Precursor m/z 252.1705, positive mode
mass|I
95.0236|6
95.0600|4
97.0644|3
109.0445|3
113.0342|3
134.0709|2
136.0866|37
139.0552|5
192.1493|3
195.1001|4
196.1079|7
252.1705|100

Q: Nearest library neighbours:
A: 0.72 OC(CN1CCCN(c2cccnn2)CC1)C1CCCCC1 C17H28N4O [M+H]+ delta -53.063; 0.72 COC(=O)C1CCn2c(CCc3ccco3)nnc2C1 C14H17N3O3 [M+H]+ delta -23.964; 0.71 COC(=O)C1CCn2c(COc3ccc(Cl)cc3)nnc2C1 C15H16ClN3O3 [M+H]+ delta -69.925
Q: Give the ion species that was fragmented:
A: [M+H]+
Q: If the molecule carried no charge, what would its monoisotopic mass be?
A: 251.1634
Q: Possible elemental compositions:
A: C13H21N3O2 (-0.6 ppm), C8H22ClN7 (+2.8 ppm)
Q: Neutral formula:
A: C13H21N3O2
Q: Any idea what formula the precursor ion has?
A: C13H22N3O2+
Q: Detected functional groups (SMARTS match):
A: ester, methoxy
Q: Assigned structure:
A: COC(=O)C1CCn2c(nnc2CC(C)(C)C)C1
Q: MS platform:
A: Orbitrap ID-X
Q: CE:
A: stepped or merged NCE 20/60
